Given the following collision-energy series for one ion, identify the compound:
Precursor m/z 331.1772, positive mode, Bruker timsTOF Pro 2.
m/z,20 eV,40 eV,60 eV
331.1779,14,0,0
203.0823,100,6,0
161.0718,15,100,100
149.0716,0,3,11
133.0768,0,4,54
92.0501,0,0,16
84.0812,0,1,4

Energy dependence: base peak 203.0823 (C11H11N2O2+) at low CE -> 161.0718 (C9H9N2O+) at high CE.
{"adduct": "[M+H]+", "formula": "C17H22N4O3", "smiles": "C(=O)(CCn1c(=O)n(C)c2ccccc21)NC1CCCCNC1=O", "name": "3-(3-methyl-2-oxo-2,3-dihydro-1H-1,3-benzodiazol-1-yl)-N-(2-oxoazepan-3-yl)propanamide"}
